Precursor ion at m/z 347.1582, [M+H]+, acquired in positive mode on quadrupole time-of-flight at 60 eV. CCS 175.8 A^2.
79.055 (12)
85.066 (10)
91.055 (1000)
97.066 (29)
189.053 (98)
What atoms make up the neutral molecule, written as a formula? C16H21F3N2O3. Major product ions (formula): 189.053 C9H8F3O+. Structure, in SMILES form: NCC1(C(=O)NCc2ccccc2OCC(F)(F)F)CCOCC1. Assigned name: 4-(aminomethyl)-N-{[2-(2,2,2-trifluoroethoxy)phenyl]methyl}oxane-4-carboxamide.
